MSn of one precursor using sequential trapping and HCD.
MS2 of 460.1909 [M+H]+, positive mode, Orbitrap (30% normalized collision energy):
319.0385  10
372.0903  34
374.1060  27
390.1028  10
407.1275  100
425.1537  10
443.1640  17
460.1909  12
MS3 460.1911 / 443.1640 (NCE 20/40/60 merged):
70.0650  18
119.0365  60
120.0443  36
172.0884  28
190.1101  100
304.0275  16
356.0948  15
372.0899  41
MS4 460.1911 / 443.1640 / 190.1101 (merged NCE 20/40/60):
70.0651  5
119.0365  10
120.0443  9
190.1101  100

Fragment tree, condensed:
C23H30N3O5S+, minus H3N gives C23H27N2O5S+, minus C12H13O4S gives C11H14N2O+
Assigned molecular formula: C23H29N3O5S
Report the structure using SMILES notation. CC(C)CCOc1ccc(S(=O)(=O)Nc2ccc(C(=O)N3CCCC3)cc2)cc1C(N)=O
